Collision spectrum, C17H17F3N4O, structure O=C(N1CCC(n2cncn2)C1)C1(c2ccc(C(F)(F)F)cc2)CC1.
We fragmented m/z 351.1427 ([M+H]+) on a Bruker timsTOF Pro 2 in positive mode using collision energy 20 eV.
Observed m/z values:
strong (>30%): 331.137 [C17H17F2N4O+] 351.143 [C17H18F3N4O+]
medium (5-30%): 185.058 [C10H8F3+] 213.053 [C11H8F3O+] 282.111 [C15H15F3NO+]
